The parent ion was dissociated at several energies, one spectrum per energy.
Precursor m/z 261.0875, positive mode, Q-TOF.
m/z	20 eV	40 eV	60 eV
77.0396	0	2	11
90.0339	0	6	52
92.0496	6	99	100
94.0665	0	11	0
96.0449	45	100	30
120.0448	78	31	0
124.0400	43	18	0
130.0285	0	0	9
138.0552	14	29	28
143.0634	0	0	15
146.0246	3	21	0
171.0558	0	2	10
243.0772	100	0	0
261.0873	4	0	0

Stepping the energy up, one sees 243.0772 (C13H11N2O3+) lose its lead to 92.0496 (C6H6N+).
1. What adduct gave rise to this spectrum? [M+H]+
2. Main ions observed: 243.0772 C13H11N2O3+; 171.0558 C10H7N2O+; 146.0246 C8H4NO2+; 138.0552 C7H8NO2+; 124.0400 C6H6NO2+; 120.0448 C7H6NO+; 96.0449 C5H6NO+; 94.0665 C6H8N+
3. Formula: C13H12N2O4
4. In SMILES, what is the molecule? Cc1cc(CC(=O)Nc2cccc(C(=O)O)c2)no1
